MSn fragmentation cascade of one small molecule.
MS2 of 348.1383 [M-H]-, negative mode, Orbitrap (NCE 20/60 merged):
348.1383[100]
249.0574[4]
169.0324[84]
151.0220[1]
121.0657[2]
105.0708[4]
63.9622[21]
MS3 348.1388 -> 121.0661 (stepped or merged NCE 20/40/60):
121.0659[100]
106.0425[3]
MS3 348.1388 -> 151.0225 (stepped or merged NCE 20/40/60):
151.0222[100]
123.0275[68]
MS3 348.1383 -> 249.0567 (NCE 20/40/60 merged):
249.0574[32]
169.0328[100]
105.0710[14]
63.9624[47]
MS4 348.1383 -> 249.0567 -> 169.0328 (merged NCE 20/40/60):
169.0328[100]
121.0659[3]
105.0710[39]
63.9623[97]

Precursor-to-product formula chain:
C17H22N3O3S- -(C9H15N3O2)-> C8H7OS-
Q: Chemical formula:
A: C17H23N3O3S
Q: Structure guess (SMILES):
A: Cc1ccc(C)c(S(=O)(=O)Nc2cnn(CC3CCOCC3)c2)c1
